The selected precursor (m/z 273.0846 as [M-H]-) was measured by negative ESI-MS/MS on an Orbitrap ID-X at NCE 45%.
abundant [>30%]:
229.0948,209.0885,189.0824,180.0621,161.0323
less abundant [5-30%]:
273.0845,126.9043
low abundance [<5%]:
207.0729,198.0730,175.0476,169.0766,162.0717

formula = C12H13F3N2O2
smiles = O=C(O)C1CCN(c2ccc(C(F)(F)F)cn2)CC1
